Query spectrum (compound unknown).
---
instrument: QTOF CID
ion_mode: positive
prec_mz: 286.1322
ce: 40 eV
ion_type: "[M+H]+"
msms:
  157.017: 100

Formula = C13H20ClN3O2
Smiles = Cc1c(Cl)c(C(=O)N2CCC(C)(CO)CC2)nn1C
